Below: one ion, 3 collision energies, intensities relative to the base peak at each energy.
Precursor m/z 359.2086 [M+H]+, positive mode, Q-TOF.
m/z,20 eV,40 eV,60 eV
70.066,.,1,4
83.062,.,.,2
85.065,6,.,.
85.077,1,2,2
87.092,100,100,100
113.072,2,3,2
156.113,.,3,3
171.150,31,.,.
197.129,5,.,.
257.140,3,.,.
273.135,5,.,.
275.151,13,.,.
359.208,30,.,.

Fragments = 275.151 C14H19N4O2+; 171.150 C9H19N2O+; 87.092 C4H11N2+
Formula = C19H26N4O3
Smiles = CC(C)(C)C(=O)N1CCN(C(=O)NCCOc2ccc(C#N)cc2)CC1
